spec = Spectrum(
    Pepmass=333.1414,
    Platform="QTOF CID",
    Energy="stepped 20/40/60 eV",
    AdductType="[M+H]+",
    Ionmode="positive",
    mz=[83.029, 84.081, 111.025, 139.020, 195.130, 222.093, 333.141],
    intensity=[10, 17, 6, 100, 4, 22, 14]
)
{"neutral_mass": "332.1336", "precursor_ion": "C18H19F2N2O2+", "fragments": "222.093 C12H13FNO2+; 195.130 C11H16FN2+; 139.020 C7H4FO2+; 84.081 C5H10N+; 83.029 C5H4F+", "diagnostic_ions": "84.081 = tetrahydropyridinium (piperidine type)", "formula": "C18H18F2N2O2", "rdbe": "10", "groups": "amide, phenol, aniline nitrogen, benzene ring, piperidine, aryl fluoride", "smiles": "O=C(c1ccc(O)cc1F)N1CCC(Nc2ccc(F)cc2)CC1"}
